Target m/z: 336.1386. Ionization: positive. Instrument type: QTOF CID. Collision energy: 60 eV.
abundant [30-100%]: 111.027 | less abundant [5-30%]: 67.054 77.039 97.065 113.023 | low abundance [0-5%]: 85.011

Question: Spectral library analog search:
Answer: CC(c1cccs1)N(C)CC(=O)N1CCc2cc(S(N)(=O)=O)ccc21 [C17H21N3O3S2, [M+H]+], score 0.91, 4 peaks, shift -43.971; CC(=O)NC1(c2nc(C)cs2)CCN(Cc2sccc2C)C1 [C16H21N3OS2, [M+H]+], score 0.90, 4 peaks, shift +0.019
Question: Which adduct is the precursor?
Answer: [M+H]+
Question: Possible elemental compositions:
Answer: C21H18FNO2 (-2.5 ppm), C16H21N3O3S (+2.9 ppm), C12H25F3NO2PS (+5.2 ppm), C13H25N3O3S2 (-7.2 ppm); 58 CHNOPSFCl formulas within 10 ppm
Question: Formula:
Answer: C16H21N3O3S
Question: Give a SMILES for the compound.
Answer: Cc1noc(C(NC(=O)C(C)c2ccsc2)C2CCOCC2)n1
